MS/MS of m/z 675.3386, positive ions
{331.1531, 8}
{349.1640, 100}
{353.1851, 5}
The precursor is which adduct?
[2M+Na]+
Which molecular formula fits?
C18H22N4O2
Fragment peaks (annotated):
349.1640 C18H22N4NaO2+, 331.1531 C18H20N4NaO+
Which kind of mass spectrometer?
Bruker timsTOF Pro 2
CE:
20/40/60 eV combined
Collision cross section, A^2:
255.5
